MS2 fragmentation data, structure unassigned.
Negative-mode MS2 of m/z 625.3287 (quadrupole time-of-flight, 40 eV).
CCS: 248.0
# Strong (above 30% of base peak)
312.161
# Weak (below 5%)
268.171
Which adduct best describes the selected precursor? [2M-H]-. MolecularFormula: C19H23NO3. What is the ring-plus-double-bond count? 9. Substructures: carboxylic acid, amide, benzene ring. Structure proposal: O=C(O)c1cccc(CC(=O)N2CC3CC4CC(C3)CC2C4)c1.
